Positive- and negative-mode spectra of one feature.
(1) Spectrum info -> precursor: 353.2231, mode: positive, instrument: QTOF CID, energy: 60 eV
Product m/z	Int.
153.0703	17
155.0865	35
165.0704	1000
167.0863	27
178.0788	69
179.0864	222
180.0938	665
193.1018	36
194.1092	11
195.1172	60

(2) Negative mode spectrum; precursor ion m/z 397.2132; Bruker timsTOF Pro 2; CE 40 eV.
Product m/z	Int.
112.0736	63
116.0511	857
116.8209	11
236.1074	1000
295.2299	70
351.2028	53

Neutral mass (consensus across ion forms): 352.2158 from 353.2231 as [M+H]+; 352.2150 from 397.2132 as [M+HCOO]-
Question: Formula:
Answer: C22H28N2O2
Question: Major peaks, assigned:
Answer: from the [M+H]+ precursor, 195.1172 C15H15+, 193.1018 C15H13+, 180.0938 C14H12+, 179.0864 C14H11+, 178.0788 C14H10+
Question: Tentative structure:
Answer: Cc1cccc(C(NC(=O)N2CCCC(CO)C2)c2cccc(C)c2)c1
